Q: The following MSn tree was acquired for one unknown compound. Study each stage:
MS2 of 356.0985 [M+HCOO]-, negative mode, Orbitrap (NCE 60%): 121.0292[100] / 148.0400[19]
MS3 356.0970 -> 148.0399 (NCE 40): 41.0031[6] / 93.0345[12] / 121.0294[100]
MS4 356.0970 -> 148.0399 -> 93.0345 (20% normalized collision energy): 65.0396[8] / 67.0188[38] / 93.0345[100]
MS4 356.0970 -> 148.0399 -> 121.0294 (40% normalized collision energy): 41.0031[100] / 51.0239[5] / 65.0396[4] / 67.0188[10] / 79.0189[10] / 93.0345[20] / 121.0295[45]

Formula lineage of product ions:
C15H18NO9- -(C7H12O7)-> C8H6NO2- -(C2HNO)-> C6H5O-
C15H18NO9- -(C7H12O7)-> C8H6NO2- -(CHN)-> C7H5O2-
Formula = C14H17NO7
Class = Organooxygen compounds / Carbohydrates and carbohydrate conjugates
Np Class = Amino acids and Peptides > Amino acid glycosides
Smiles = N#CCc1ccc(O)cc1OC1OC(CO)C(O)C(O)C1O
Name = Ehretioside B
